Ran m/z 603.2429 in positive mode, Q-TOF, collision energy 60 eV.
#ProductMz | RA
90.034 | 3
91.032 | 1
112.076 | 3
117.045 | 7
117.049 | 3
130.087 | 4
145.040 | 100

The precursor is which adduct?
[2M+H]+
Monoisotopic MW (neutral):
301.1175
What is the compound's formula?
C14H15N5O3
Major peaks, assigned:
130.087 C6H12NO2+; 112.076 C6H10NO+
Which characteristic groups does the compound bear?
carboxylic acid; amide; benzene ring; pyrrolidine
Proposed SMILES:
CC1(C(=O)O)CCN(C(=O)c2ccc(-n3cnnn3)cc2)C1
Compound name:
3-methyl-1-[4-(1H-1,2,3,4-tetrazol-1-yl)benzoyl]pyrrolidine-3-carboxylic acid
